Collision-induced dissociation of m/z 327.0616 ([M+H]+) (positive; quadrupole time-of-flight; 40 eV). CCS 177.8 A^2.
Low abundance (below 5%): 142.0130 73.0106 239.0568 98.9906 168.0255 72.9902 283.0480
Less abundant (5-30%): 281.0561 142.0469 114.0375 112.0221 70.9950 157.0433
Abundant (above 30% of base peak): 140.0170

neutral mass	326.0537
precursor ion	C14H13F2N2O3S+
formula	C14H12F2N2O3S
rdbe	9
smiles	Cc1nc(C)c(C(=O)NC(C(=O)O)c2ccc(F)c(F)c2)s1
